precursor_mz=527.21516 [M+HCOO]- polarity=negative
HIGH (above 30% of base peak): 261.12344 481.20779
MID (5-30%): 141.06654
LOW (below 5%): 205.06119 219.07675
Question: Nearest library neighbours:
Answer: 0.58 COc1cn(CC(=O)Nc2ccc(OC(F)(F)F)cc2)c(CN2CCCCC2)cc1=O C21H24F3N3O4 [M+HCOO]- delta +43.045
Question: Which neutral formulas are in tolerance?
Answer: C25H30N4O6 (+0.9 ppm), C13H37Cl2N10O3P (+1.0 ppm), C18H33ClF2N8OS (+3.1 ppm); 124 CHNOPSFCl formulas within 5 ppm
Question: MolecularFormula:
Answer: C25H30N4O6
Question: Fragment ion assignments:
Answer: 481.20779 C25H29N4O6-; 261.12344 C14H17N2O3-; 141.06654 C6H9N2O2-
Question: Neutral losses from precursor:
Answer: CH2O2 (formic acid from the adduct) to 481.20779
Question: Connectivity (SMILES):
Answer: N(C(=O)Cn1cnc2cc(OC)c(OC)cc2c1=O)C(C(=O)NCCc1ccc(O)cc1)C(C)C
Question: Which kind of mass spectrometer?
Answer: Orbitrap ID-X
Question: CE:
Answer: NCE 20
